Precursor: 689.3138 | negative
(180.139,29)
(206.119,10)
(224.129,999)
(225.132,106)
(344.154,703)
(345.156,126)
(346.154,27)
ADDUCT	[2M-H]-
FORMULA	C16H27NO5S
FRAGMENTS	344.154 C16H26NO5S-; 224.129 C12H18NO3-
GROUPS	carboxylic acid; amide; sulfone
NAME	2-(1-{[cyclopropyl(1-methanesulfonylpropan-2-yl)carbamoyl]methyl}cyclopentyl)acetic acid
SMILES	C1CCC(CC(=O)O)(CC(=O)N(C(C)CS(C)(=O)=O)C2CC2)C1
INSTRUMENT	Bruker timsTOF Pro 2
COLLISION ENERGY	40 eV
CCS	268.4
